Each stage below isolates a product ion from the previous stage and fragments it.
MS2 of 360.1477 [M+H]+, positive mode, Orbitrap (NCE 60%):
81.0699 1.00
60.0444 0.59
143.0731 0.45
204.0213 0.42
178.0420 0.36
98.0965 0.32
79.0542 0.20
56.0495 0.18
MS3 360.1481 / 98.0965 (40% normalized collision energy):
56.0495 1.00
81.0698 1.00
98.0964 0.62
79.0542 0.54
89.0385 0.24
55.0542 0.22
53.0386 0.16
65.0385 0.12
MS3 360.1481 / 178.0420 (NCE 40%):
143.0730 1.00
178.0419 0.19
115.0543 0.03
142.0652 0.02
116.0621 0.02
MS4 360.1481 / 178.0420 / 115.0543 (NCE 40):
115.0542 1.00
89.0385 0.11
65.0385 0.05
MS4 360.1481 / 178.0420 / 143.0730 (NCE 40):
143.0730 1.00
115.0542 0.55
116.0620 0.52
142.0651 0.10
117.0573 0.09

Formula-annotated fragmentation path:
C19H23ClN3O2+, minus C13H11ClN2O2 gives C6H12N+
C19H23ClN3O2+, minus C9H14N2O2 gives C10H9ClN+, minus Cl gives C10H9N+
1. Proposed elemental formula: C19H22ClN3O2
2. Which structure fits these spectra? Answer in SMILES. CC(=O)NC1CCC(NC(=O)c2cc(-c3ccc(Cl)cc3)c[nH]2)CC1
